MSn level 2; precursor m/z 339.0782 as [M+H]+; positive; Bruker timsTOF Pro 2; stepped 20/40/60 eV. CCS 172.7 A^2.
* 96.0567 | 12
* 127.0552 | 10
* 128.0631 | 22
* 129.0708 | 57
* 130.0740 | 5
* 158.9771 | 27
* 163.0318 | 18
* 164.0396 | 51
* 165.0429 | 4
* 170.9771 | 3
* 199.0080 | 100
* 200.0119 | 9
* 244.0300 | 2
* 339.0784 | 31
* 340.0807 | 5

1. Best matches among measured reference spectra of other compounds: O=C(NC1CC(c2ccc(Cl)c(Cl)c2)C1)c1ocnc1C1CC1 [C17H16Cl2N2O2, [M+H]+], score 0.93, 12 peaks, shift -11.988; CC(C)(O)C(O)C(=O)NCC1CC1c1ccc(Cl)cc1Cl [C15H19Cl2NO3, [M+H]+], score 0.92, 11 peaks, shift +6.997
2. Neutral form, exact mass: 338.0701
3. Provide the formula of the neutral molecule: C15H16Cl2N4O
4. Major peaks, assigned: 199.0080 C10H9Cl2+; 164.0396 C10H9Cl+; 158.9771 C7H5Cl2+; 129.0708 C10H9+; 128.0631 C10H8+
5. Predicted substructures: amide; benzene ring; aryl chloride
6. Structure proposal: CC(NC(=O)C1(c2c(Cl)cccc2Cl)CCC1)c1nc[nH]n1
